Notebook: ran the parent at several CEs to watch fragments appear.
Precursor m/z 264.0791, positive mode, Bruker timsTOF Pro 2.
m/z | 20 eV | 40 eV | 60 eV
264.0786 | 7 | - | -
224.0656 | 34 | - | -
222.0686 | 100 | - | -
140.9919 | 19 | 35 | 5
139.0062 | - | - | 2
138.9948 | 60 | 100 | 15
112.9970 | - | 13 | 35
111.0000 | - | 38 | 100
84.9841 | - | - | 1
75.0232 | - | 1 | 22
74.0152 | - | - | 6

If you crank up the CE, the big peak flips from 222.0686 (C12H13ClNO+) to 111.0000 (C6H4Cl+).
Q: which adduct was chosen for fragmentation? [M+H-NH3]+
Molecular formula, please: C14H17ClN2O2
SMILES: NC(=O)CC1CCCCN1C(=O)c1cccc(Cl)c1
